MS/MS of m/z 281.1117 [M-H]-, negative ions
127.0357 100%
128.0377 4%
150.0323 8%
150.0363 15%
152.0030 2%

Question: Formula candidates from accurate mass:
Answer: C12H21F2O3P (-2.3 ppm), C14H16F2N2O2 (+3.5 ppm), C17H15FN2O (+7.6 ppm), C10H23N2O3PS (+8.1 ppm); 25 CHNOPSFCl formulas within 10 ppm
Question: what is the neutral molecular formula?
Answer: C14H16F2N2O2
Question: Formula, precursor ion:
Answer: C14H15F2N2O2-
Question: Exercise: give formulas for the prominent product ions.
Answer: 150.0363 C8H5FNO-; 127.0357 C7H5F2-
Question: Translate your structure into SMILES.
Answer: CN1CCC(NC(=O)Cc2cccc(F)c2F)CC1=O
Question: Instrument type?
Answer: Bruker timsTOF Pro 2
Question: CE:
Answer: stepped 20/40 eV
Question: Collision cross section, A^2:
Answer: 166.3
